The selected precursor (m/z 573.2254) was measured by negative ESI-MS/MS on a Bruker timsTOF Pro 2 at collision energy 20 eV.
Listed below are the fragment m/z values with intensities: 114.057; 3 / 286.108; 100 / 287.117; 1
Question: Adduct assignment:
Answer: [2M-H]-
Question: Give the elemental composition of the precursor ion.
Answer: C32H33N2O8-
Question: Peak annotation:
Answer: 286.108 C16H16NO4-; 114.057 C5H8NO2-
Question: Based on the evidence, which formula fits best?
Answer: C16H17NO4
Question: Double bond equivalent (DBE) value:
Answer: 9
Question: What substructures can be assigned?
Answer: carboxylic acid; amide; benzene ring; pyrrolidine; furan
Question: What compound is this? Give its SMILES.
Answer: O=C(O)C1CCCN1C(=O)CCc1cc2ccccc2o1
